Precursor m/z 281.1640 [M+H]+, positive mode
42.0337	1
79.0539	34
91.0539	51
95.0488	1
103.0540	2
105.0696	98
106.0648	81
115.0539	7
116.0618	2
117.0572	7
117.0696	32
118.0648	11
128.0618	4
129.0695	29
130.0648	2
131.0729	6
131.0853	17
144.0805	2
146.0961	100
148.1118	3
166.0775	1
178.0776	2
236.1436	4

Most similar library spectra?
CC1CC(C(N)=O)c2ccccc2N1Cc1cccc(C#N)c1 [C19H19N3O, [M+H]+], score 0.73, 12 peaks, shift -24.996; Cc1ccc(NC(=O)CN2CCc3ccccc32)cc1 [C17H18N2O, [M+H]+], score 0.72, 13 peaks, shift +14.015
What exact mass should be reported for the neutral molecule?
280.1576
Formula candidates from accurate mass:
C8H18F2N8O (-1.6 ppm), C13H20F4N2 (+1.6 ppm), C18H20N2O (-3.0 ppm), C10H22ClFN6 (-4.0 ppm); 7 CHNOPSFCl formulas within 5 ppm
Provide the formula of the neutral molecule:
C18H20N2O
Putative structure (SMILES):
NC(C(=O)N1CCCc2ccccc2C1)c1ccccc1
Instrument:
Orbitrap ID-X
Which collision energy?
60% (normalized)
